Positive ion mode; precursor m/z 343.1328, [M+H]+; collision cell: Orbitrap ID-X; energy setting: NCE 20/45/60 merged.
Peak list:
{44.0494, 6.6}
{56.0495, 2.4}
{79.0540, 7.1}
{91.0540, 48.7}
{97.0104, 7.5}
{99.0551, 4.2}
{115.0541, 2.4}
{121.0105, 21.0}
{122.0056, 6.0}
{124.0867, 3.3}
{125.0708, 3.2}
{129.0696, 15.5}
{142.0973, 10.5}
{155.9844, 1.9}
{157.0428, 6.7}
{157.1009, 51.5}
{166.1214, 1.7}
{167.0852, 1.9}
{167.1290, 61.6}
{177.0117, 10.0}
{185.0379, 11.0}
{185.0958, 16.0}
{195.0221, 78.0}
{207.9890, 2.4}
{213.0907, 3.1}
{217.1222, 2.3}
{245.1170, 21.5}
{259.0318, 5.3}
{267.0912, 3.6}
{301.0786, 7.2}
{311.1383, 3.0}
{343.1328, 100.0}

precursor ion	C16H19N6OS+
formula	C16H18N6OS
rdbe	11
groups	amide; thiophene; pyrazole
smiles	CC(C)c1nnc2n1CCN(C(=O)c1cc(-c3cccs3)[nH]n1)C2
name	5-[3-(PROPAN-2-YL)-5H,6H,7H,8H-[1,2,4]TRIAZOLO[4,3-A]PYRAZINE-7-CARBONYL]-3-(THIOPHEN-2-YL)-1H-PYRAZOLE
